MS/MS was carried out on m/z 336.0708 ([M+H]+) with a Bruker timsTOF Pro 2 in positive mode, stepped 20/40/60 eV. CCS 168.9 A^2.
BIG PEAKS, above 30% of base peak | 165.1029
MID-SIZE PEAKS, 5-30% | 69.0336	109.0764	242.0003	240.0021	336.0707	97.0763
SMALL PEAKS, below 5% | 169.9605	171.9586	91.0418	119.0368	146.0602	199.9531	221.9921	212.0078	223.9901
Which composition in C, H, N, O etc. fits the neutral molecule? C15H18BrN3O
Q: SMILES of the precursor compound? Cc1cc(C)n(CC(C)C(=O)Nc2ccccc2Br)n1
